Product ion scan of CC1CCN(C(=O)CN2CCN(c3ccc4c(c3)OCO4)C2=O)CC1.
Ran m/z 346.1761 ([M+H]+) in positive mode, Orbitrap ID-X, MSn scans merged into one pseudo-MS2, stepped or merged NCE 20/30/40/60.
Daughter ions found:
41.0260; I=2 C2H3N+,
56.0494; I=49 C3H6N+,
65.0385; I=2 C5H5+,
104.0493; I=3 C7H6N+,
121.0283; I=2 C7H5O2+,
132.0443; I=8 C8H6NO+,
135.0440; I=4 C8H7O2+,
148.0392; I=5 C8H6NO2+,
174.0550; I=4 C10H8NO2+,
219.0765; I=100 C11H11N2O3+,
247.0715; I=32 C12H11N2O4+,
346.1760; I=9 C18H24N3O4+
